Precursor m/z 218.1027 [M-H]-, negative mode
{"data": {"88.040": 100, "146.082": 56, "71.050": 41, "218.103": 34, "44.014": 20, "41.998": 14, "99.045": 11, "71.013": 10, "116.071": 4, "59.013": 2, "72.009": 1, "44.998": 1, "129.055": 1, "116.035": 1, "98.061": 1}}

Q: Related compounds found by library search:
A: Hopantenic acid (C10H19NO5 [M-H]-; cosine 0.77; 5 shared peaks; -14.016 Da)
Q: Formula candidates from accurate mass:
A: C10H18FNOS (+3.0 ppm), C9H17NO5 (-3.2 ppm), C5H13F4N5 (-3.3 ppm)
Q: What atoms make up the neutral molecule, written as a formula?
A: C9H17NO5
Q: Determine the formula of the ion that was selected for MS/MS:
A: C9H16NO5-
Q: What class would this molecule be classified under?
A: Organooxygen compounds / Alcohols and polyols
Q: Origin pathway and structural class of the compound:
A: Amino acids and Peptides; Small peptides
Q: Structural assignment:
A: CC(C)(CO)C(O)C(=O)NCCC(=O)O
Q: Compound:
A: pantothenic acid
Q: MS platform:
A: Orbitrap ID-X, MSn scans merged into one pseudo-MS2
Q: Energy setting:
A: stepped or merged NCE 20/30/40/60
